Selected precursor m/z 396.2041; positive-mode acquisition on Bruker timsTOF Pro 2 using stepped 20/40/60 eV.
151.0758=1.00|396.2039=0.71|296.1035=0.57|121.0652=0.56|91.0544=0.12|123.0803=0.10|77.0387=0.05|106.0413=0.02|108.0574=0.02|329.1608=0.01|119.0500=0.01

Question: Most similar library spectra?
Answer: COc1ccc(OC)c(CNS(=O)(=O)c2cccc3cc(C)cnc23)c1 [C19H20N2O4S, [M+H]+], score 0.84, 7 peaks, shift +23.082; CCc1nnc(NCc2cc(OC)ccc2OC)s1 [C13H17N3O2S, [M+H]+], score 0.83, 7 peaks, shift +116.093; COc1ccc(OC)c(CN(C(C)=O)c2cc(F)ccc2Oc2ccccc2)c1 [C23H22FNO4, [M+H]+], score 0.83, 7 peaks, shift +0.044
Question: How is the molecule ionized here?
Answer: [M+H]+
Question: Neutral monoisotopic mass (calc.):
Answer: 395.1957
Question: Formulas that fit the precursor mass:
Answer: C12H27FN9O3P (+2.5 ppm), C21H25N5O3 (+2.7 ppm), C20H29NO7 (+6.1 ppm), C19H35Cl2NO3 (-6.5 ppm), C20H30ClF4N (-8.8 ppm); 62 CHNOPSFCl formulas within 10 ppm
Question: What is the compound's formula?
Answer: C21H25N5O3
Question: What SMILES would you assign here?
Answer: COc1ccc(Cn2ncc3cc(C(=O)N(C)C4CCNC4)cnc32)c(OC)c1
Question: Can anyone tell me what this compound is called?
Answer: 1-[(2,4-dimethoxyphenyl)methyl]-N-methyl-N-(pyrrolidin-3-yl)-1H-pyrazolo[3,4-b]pyridine-5-carboxamide
